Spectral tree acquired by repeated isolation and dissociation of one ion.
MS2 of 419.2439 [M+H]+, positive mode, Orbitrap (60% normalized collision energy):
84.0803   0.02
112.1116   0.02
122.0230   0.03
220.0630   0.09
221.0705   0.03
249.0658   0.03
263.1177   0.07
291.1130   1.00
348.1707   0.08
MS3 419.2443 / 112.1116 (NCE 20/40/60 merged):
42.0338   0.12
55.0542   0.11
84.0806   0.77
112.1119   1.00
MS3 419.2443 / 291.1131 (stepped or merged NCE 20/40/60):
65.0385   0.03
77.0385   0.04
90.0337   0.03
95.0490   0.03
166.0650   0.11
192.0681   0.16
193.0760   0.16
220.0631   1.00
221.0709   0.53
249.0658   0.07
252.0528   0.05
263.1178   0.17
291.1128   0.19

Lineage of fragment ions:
C25H31N4O2+, minus C18H17N3O2 gives C7H14N+
C25H31N4O2+, minus C7H16N2 gives C18H15N2O2+
So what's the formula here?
C25H30N4O2
Identify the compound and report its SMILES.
N(CCCN1CCCC1)C(=O)c1ccc(-c2nc3ccccc3n(CCC)c2=O)cc1
What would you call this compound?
4-(3-OXO-4-PROPYL-3,4-DIHYDROQUINOXALIN-2-YL)-N-[3-(PYRROLIDIN-1-YL)PROPYL]BENZAMIDE
